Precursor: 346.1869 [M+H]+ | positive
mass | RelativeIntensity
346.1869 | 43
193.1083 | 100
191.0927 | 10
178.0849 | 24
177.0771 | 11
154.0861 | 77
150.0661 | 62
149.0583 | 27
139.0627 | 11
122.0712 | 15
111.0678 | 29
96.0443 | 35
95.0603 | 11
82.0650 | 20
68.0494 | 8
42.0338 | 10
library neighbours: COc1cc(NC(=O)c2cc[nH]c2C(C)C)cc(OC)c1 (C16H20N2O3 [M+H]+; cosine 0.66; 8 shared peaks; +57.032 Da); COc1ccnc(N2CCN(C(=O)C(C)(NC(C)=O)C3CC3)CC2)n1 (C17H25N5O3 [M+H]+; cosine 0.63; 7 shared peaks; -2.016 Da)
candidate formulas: C17H31NO2S2 (0.0 ppm), C13H28FNO8 (-0.8 ppm), C17H23N5O3 (-1.4 ppm); 19 CHNOPSFCl formulas within 5 ppm
formula: C17H23N5O3
precursor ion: C17H24N5O3+
smiles: COc1cc(NC(=O)Nc2c(C)nc(N(C)C)nc2C)cc(OC)c1
instrument: Orbitrap ID-X, MSn scans merged into one pseudo-MS2
collision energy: merged NCE 20/30/40/60
